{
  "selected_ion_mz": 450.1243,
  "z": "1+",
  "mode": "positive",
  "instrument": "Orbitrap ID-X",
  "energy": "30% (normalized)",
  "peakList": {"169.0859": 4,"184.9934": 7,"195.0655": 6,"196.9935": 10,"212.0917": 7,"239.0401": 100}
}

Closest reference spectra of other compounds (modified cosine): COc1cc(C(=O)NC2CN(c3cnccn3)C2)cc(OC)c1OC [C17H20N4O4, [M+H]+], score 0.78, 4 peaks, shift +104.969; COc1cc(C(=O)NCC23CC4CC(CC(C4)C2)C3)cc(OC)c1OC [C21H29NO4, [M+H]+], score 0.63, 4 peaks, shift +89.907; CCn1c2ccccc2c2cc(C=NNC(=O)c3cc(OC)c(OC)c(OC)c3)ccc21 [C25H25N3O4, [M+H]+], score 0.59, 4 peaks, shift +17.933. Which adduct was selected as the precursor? [M+H]+. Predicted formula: C21H24ClN3O4S. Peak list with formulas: 239.0401 C11H12ClN2S+; 212.0917 C10H14NO4+; 196.9935 C8H6ClN2S+; 195.0655 C10H11O4+; 184.9934 C7H6ClN2S+. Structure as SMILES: COc1cc(C(=O)NC(=S)Nc2cccc(Cl)c2N2CCCC2)cc(OC)c1OC.
